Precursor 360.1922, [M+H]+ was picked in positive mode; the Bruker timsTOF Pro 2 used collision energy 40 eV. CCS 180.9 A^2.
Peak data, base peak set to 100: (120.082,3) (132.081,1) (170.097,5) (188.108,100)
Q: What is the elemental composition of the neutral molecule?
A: C19H25N3O4
Q: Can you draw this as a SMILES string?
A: CC(=O)N1CC(O)CC1C(=O)NC(C)c1ccc(N2CCCC2=O)cc1
